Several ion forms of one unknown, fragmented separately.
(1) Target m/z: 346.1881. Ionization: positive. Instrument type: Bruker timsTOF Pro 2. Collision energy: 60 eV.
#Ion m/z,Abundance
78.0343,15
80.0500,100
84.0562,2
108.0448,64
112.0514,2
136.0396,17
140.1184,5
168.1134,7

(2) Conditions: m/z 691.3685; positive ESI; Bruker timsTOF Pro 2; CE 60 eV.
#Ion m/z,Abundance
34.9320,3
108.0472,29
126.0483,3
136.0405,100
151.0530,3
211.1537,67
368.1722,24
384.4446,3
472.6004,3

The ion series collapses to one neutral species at 345.1808 from 346.1881 as [M+H]+; 345.1806 from 691.3685 as [2M+H]+.
What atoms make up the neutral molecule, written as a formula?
C17H23N5O3
Major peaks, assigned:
from the [M+H]+ precursor, 168.1134 C8H14N3O+; 136.0396 C7H6NO2+; 108.0448 C6H6NO+; 80.0500 C5H6N+; 78.0343 C5H4N+
Please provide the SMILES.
CC(C)(C)c1n[nH]c(C2CN(C(=O)Cn3ccccc3=O)CCO2)n1
